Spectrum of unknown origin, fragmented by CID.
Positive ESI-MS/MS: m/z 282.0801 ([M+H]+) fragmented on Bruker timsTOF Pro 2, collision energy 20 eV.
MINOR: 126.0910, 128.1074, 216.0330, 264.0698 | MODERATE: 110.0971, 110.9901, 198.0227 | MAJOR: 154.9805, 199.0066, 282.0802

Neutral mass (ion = [M+H]+): 282.0801 - 1.0073 = 281.0728 Da.
Tolerance 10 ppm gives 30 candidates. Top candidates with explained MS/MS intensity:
C13H15NO4S +2.3 ppm, 99%
C11H17F2NOS2 +3.1 ppm, 51%
C8H16ClN5O2S +5.3 ppm, 70%
C7H16N5O3PS +6.0 ppm, 71%
Scoring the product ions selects C13H15NO4S (mass error +2.3 ppm, RDBE 7).
So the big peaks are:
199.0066 C8H7O4S+, loss of C5H9N
198.0227 C8H8NO3S+, loss of C5H8O
154.9805 C6H3O3S+, loss of C7H13NO
128.1074 C7H14NO+, loss of C6H2O3S
110.9901 C5H3OS+, loss of C8H13NO3
110.0971 C7H12N+, loss of C6H4O4S
These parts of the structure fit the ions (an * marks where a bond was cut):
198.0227 *CCN(*)C(=O)c1ccc(C(=O)O)s1
154.9805 *C(=O)c1ccc(C(=O)O)s1
128.1074 *N1CCOC2CCCC21
The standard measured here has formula C13H15NO4S and structure O=C(O)c1ccc(C(=O)N2CCOC3CCCC32)s1.
